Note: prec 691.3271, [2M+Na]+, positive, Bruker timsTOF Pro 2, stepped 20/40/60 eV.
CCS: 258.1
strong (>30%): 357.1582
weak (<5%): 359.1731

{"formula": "C18H23FN2O3", "rdbe": "8"}
